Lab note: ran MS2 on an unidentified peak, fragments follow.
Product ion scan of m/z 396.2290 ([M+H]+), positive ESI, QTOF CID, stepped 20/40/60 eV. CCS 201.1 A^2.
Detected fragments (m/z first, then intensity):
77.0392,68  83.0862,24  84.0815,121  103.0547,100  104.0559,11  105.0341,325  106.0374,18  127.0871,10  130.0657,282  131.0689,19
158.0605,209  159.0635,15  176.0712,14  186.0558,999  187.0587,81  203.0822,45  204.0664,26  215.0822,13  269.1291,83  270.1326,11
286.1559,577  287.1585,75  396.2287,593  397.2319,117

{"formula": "C23H29N3O3", "smiles": "Cc1nc(C(=O)N2CCC(NC(=O)CC3CCCC3)CC2)c(-c2ccccc2)o1"}
